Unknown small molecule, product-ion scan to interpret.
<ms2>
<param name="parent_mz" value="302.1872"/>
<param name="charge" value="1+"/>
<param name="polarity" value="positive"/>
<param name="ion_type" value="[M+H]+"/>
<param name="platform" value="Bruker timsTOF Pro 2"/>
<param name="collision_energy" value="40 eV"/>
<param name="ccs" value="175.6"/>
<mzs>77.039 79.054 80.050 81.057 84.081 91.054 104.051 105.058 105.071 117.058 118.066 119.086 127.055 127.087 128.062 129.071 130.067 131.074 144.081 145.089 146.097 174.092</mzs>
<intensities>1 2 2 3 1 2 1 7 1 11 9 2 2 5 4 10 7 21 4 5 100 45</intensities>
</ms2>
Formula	C17H23N3O2
Smiles	CC1C(=O)NCCCN1C(=O)c1cc(C2CC2)[nH]c1C1CC1
Name	4-(2,5-dicyclopropyl-1H-pyrrole-3-carbonyl)-3-methyl-1,4-diazepan-2-one
